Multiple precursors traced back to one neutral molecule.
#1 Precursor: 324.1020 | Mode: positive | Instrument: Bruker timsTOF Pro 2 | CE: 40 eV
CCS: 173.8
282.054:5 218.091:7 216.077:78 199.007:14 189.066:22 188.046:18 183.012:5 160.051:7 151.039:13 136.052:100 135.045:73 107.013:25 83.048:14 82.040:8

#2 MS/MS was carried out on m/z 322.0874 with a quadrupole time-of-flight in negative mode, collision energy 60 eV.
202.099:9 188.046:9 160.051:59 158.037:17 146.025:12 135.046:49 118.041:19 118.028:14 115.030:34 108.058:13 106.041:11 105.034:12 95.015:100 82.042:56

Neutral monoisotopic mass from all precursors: 323.0947 from 324.1020 as [M+H]+, 323.0947 from 322.0874 as [M-H]-.
formula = C14H17N3O4S
fragments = from the [M-H]- precursor, 135.046 C8H7O2-, 108.058 C5H6N3-, 106.041 C5H4N3-, 105.034 C7H5O-, 82.042 C3H4N3-
smiles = CC(C)n1nccc1NS(=O)(=O)c1ccc2c(c1)OCCO2
